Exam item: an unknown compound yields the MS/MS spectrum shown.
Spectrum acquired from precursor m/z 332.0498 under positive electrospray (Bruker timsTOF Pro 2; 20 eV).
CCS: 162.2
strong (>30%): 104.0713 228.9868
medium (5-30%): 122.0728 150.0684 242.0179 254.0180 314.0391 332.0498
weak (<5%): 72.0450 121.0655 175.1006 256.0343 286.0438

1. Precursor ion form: [M+H]+
2. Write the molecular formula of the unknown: C13H18BrNO4
3. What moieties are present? amide, alcohol, methoxy, benzene ring, aryl bromide
4. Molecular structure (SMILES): COCC(=O)N(C)C(CO)c1cc(OC)ccc1Br
